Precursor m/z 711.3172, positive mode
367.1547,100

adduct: [2M+Na]+
neutral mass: 344.1649
formula: C18H21FN4O2
instrument: Bruker timsTOF Pro 2
collision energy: 40 eV
ccs: 255.6
